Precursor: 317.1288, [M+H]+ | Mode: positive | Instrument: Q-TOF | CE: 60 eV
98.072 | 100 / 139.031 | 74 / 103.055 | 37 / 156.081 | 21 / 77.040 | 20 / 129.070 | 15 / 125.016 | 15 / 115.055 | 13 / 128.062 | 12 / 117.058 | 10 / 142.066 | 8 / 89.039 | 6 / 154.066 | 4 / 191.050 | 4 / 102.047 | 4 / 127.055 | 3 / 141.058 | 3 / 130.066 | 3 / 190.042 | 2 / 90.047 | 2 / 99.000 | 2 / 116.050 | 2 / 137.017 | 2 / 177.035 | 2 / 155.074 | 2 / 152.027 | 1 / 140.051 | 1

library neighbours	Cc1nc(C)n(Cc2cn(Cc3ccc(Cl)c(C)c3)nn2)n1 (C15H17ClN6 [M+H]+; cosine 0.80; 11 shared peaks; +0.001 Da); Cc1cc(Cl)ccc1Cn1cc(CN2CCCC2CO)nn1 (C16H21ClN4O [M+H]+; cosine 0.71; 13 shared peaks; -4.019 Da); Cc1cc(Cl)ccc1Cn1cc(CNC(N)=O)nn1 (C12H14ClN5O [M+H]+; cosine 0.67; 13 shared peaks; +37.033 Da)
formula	C15H17ClN6
fragments	139.031 C8H8Cl+; 125.016 C7H6Cl+; 103.055 C8H7+; 98.072 C4H8N3+; 77.040 C6H5+
smiles	c1(Cn2nc(C)nc2C)cn(Cc2ccc(Cl)cc2C)nn1
name	1-({1-[(4-chloro-2-methylphenyl)methyl]-1H-1,2,3-triazol-4-yl}methyl)-3,5-dimethyl-1H-1,2,4-triazole
